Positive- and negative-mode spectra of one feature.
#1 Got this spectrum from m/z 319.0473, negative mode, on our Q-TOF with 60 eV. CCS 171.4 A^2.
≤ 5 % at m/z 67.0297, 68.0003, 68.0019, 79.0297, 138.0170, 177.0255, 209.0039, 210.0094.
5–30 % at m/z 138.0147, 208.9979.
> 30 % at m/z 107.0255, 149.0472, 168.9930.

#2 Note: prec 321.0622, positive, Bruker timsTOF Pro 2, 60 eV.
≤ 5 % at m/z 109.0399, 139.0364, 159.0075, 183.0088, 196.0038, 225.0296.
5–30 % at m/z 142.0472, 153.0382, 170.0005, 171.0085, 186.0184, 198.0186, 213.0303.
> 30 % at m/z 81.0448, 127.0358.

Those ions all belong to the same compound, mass 320.0546 from 319.0473 as [M-H]-, 320.0549 from 321.0622 as [M+H]+.
Question: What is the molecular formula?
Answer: C14H10F2N4OS
Question: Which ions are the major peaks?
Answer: from the [M-H]- precursor, 208.9979 C9H3F2N2S-; 107.0255 C5H3N2O-; 79.0297 C4H3N2-
Question: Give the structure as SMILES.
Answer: O=C(Cn1cccn1)Nc1nc(-c2ccc(F)c(F)c2)cs1
Question: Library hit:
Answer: N-[4-(3,4-difluorophenyl)-1,3-thiazol-2-yl]-2-(1H-pyrazol-1-yl)acetamide
